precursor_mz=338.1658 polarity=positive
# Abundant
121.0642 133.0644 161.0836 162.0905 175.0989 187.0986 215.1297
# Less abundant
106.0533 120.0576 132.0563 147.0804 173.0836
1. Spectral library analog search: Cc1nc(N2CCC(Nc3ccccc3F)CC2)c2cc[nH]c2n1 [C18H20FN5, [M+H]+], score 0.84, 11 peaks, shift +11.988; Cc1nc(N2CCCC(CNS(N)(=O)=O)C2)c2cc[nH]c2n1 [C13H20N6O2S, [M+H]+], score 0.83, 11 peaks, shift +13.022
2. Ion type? [M+H]+
3. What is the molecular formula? C15H23N5O2S
4. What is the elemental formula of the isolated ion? C15H24N5O2S+
5. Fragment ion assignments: 215.1297 C12H15N4+; 187.0986 C10H11N4+; 175.0989 C9H11N4+; 161.0836 C8H9N4+; 132.0563 C7H6N3+
6. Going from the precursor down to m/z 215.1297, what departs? C3H9NO2S
7. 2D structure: Cc1nc(N2CCCC(CN(C)S(C)(=O)=O)C2)c2cc[nH]c2n1
8. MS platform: Bruker timsTOF Pro 2
9. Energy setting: 60 eV
10. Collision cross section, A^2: 171.5
